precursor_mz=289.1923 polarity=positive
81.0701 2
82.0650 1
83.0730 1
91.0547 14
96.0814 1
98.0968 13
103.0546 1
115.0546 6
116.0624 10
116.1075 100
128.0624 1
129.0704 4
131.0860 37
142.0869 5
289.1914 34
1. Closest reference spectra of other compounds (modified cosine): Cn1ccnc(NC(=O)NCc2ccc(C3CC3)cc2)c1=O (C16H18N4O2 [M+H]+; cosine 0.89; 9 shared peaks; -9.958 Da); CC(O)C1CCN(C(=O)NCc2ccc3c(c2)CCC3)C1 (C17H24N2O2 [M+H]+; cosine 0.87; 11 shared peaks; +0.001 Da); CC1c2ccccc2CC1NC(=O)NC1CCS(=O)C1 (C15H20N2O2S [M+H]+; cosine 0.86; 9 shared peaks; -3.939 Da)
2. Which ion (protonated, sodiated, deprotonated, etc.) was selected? [M+H]+
3. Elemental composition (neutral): C17H24N2O2
4. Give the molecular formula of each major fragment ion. 131.0860 C10H11+, 116.1075 C6H14NO+, 91.0547 C7H7+
5. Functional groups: alcohol; urea; benzene ring; pyrrolidine
6. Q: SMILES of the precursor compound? c12cc(CNC(=O)N3CCC(C)C3CO)ccc1CCC2
7. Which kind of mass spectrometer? Bruker timsTOF Pro 2
8. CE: stepped 20/40/60 eV
